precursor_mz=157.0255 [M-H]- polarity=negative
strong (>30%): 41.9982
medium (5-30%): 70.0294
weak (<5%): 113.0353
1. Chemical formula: C5H6N2O4
2. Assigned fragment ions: 70.0294 C3H4NO-, 41.9982 CNO-
3. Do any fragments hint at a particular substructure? 41.9982 = cyanate
4. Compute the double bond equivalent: 4
5. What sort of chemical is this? Amino acids, peptides, and analogues
6. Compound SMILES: O=C1CC(C(=O)O)NC(=O)N1
7. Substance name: L-Dihydroorotic acid
8. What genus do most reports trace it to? Homo
9. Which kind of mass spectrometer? Orbitrap ID-X
10. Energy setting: 60% (normalized)
